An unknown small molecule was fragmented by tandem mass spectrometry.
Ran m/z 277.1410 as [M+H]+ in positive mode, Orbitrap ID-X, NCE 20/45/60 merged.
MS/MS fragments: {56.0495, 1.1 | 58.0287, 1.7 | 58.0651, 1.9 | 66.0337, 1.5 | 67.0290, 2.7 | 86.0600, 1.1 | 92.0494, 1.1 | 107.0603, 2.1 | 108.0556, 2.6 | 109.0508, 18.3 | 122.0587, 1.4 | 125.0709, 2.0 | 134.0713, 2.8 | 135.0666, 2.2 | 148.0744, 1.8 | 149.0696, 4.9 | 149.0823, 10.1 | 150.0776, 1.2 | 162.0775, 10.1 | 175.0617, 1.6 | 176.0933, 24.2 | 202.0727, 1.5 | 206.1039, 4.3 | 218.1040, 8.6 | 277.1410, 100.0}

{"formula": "C12H16N6O2", "groups": "amide, aniline nitrogen, morpholine, pyrimidine", "smiles": "CNC(=O)C1CN(c2cc(C)nc3ncnn23)CCO1"}
